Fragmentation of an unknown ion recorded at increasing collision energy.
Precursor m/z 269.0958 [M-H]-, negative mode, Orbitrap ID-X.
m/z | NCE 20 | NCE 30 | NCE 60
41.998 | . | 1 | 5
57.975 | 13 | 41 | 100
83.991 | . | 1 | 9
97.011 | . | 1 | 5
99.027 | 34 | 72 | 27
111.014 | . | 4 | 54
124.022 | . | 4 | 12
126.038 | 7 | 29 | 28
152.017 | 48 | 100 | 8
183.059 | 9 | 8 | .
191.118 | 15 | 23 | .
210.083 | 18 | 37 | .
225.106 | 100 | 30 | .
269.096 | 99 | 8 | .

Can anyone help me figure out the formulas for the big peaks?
225.106 C11H17N2OS-, 210.083 C10H14N2OS-, 152.017 C7H6NOS-, 126.038 C6H8NS-, 124.022 C6H6NS-, 111.014 C5H5NS-
Formula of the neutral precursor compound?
C12H18N2O3S
Top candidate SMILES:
CCCN(CC(=O)O)C(=O)c1ncsc1C(C)C
